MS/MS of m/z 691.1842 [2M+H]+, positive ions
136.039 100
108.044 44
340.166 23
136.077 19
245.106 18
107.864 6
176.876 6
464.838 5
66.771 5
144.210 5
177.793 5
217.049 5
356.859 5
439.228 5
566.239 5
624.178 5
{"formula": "C17H16ClN3O3", "groups": "amide, lactam, benzene ring, pyridine, aryl chloride", "smiles": "O=C(Cn1ccccc1=O)NC1CCN(c2cccc(Cl)c2)C1=O", "instrument": "Bruker timsTOF Pro 2", "collision_energy": "60 eV", "ccs": "239.2"}
